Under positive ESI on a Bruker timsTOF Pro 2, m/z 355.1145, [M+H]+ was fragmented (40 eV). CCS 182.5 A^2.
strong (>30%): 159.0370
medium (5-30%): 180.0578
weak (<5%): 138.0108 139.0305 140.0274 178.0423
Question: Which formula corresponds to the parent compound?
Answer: C16H17ClF2N4O
Question: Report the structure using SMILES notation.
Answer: c1cc(N2CCC(NC(=O)c3cn(C)nc3C(F)F)C2)ccc1Cl
